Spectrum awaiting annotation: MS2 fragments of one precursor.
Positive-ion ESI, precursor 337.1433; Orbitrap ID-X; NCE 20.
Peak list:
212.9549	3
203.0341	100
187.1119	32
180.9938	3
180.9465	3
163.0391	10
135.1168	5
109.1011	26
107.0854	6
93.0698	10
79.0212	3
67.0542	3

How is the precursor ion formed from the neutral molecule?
[M+H-H2O]+
State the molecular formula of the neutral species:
C21H22O5
Class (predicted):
Prenol lipids / Terpene lactones
State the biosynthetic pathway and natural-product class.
Shikimates and Phenylpropanoids > Coumarins > Furocoumarins
Report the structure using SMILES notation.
CC(C)=CC(O)CC(C)=CCOc1c2ccoc2cc2oc(=O)ccc12
Proposed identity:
Notopterol
